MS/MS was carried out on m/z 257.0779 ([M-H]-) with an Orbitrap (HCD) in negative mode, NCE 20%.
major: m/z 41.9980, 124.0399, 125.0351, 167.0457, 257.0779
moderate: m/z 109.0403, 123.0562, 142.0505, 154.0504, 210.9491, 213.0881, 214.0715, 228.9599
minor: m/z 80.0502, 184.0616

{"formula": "C10H14N2O6", "smiles": "Cc1cn(C2OC(CO)C(O)C2O)c(=O)[nH]c1=O", "name": "5-Methyluridine"}
